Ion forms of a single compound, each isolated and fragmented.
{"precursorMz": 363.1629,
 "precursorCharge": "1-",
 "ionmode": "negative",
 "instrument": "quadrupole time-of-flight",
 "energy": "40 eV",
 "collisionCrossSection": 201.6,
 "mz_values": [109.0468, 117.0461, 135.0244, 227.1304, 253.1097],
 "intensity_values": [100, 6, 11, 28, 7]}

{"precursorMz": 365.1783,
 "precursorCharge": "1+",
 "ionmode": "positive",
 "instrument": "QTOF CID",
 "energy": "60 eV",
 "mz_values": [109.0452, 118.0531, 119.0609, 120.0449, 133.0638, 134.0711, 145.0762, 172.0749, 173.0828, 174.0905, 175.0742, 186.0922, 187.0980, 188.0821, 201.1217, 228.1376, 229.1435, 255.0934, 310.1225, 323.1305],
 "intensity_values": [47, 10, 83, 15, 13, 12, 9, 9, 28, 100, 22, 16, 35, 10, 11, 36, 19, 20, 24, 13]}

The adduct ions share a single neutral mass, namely 364.1702 from 363.1629 as [M-H]-; 364.1710 from 365.1783 as [M+H]+.
Q: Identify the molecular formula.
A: C21H21FN4O
Q: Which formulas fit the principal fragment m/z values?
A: from the [M-H]- precursor, 253.1097 C14H13N4O-, 227.1304 C13H15N4-, 117.0461 C7H5N2-, 109.0468 C7H6F-
Q: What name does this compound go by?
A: 2-(4-fluorophenyl)-N-(4-{5H,6H,7H,8H,9H-[1,2,4]triazolo[4,3-a]azepin-3-yl}phenyl)acetamide
Q: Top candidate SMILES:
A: O=C(Cc1ccc(F)cc1)Nc1ccc(-c2nnc3n2CCCCC3)cc1
